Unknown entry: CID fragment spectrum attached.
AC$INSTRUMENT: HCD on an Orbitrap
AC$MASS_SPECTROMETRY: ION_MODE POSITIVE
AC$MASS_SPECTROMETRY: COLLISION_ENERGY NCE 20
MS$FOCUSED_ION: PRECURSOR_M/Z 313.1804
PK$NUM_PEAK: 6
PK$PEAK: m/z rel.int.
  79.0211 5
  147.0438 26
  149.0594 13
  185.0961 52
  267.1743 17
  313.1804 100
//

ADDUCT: [M+H-H2O]+
FORMULA: C20H26O4
SMILES: CC(C)(O)c1ccc2c(c1)C(=O)CC1C(C)(C(=O)O)CCCC21C
NAME: 15-Hydroxy-7-oxodehydroabietic acid
